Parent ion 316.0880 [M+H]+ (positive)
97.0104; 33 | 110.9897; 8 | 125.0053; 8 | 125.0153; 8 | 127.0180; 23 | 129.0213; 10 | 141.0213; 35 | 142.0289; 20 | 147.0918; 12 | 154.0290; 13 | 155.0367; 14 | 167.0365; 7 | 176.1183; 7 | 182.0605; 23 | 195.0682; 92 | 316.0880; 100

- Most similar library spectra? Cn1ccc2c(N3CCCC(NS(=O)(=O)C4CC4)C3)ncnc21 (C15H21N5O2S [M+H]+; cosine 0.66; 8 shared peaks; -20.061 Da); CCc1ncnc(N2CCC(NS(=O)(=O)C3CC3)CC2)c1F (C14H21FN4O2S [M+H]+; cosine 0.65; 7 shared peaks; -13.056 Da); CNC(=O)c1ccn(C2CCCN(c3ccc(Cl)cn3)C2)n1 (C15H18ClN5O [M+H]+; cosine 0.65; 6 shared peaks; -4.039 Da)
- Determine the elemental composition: C13H18ClN3O2S
- Note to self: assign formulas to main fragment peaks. 195.0682 C10H12ClN2+, 176.1183 C10H14N3+, 167.0365 C8H8ClN2+, 155.0367 C7H8ClN2+, 147.0918 C9H11N2+, 141.0213 C6H6ClN2+, 129.0213 C5H6ClN2+
- Assign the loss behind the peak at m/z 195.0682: C3H7NO2S
- Structure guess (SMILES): O=S(=O)(NC1CCCN(c2ccncc2Cl)C1)C1CC1
- Instrument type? Orbitrap ID-X
- Which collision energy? NCE 45%
